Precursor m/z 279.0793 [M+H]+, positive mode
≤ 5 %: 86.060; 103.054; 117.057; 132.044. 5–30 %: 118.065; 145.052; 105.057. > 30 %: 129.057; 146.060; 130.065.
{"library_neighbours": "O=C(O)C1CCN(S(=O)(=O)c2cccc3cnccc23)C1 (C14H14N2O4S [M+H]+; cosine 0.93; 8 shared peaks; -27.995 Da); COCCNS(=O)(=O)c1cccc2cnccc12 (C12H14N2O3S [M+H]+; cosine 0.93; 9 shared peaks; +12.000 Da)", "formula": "C13H14N2O3S", "smiles": "C1COCCN1S(=O)(=O)c1cccc2cnccc12", "name": "5-(morpholine-4-sulfonyl)isoquinoline", "instrument": "Orbitrap ID-X", "collision_energy": "NCE 60"}
